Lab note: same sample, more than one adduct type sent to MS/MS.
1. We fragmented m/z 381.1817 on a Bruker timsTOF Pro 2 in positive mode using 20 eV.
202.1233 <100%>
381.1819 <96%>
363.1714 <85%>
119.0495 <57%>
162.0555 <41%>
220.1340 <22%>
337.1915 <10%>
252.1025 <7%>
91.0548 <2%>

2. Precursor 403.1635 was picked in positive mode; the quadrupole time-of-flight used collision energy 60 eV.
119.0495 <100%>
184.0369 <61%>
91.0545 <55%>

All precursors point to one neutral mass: 380.1744 from 381.1817 as [M+H]+; 380.1743 from 403.1635 as [M+Na]+.
{"formula": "C22H24N2O4", "fragments": "from the [M+Na]+ precursor, 184.0369 C9H7NNaO2+, 119.0495 C8H7O+, 91.0545 C7H7+", "smiles": "O=C(OCc1cccc(C(=O)N2CCCCC2)c1)c1cc2c([nH]c1=O)CCC2"}
